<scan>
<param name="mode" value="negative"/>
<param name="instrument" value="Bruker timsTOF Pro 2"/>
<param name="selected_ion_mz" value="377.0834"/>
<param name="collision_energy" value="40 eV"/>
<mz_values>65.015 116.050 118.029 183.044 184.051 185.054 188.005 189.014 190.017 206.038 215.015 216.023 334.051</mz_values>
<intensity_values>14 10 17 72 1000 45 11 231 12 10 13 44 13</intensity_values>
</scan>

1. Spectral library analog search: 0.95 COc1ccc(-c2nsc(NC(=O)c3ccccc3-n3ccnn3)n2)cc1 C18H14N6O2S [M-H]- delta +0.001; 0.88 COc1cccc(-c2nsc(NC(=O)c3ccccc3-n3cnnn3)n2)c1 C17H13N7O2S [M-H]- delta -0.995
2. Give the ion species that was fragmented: [M-H]-
3. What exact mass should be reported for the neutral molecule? 378.0899
4. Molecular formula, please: C18H14N6O2S
5. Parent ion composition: C18H13N6O2S-
6. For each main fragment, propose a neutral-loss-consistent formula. 216.023 C10H6N3OS-; 189.014 C9H5N2OS-
7. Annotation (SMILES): COc1cccc(-c2nsc(NC(=O)c3ccccc3-n3ccnn3)n2)c1
